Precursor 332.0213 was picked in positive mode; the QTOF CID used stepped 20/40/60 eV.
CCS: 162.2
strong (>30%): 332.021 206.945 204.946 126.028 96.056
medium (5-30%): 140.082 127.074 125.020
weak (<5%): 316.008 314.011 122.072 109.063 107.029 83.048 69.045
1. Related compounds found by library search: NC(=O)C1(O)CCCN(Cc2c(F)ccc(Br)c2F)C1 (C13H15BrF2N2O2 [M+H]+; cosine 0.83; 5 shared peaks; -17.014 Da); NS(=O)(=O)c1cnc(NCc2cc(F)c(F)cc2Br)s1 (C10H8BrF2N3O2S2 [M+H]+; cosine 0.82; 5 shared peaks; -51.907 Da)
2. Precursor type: [M+H]+
3. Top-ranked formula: C12H12BrF2N3O
4. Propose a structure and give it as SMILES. OCCn1ccc(NCc2c(F)cc(Br)cc2F)n1
